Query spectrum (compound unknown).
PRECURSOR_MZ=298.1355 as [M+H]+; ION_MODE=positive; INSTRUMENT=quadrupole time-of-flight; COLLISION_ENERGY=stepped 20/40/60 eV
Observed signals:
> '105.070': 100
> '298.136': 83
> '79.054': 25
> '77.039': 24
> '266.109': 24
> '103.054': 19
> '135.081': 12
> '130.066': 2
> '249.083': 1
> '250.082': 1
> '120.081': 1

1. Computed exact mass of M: 297.1277
2. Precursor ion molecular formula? C17H17FN3O+
3. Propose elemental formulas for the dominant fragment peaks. 266.109 C16H13FN3+; 135.081 C9H11O+; 105.070 C8H9+; 103.054 C8H7+; 79.054 C6H7+; 77.039 C6H5+
4. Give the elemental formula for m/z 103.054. C8H7+
5. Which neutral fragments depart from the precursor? CH4O (methanol) to 266.109
6. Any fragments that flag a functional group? 77.039 = phenyl
7. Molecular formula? C17H16FN3O
8. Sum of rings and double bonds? 11
9. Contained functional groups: methoxy; aniline nitrogen; benzene ring; pyrimidine; aryl fluoride
10. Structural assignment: COCc1cccc(CNc2ncnc3c(F)cccc23)c1
11. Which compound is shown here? 8-fluoro-N-{[3-(methoxymethyl)phenyl]methyl}quinazolin-4-amine
